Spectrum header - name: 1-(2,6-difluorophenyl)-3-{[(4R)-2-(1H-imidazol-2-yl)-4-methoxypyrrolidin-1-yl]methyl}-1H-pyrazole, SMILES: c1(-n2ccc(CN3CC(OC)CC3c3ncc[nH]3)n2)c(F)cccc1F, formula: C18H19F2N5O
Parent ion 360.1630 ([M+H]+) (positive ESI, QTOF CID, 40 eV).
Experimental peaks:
Dominant at m/z 193.0580.
Intermediate at m/z 260.1003,292.1264.
